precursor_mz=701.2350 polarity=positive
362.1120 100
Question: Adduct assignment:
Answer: [2M+Na]+
Question: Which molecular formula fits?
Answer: C18H17N3O4
Question: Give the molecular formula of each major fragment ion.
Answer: 362.1120 C18H17N3NaO4+
Question: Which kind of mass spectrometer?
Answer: Bruker timsTOF Pro 2
Question: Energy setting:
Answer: stepped 20/40/60 eV
Question: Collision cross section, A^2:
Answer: 244.7
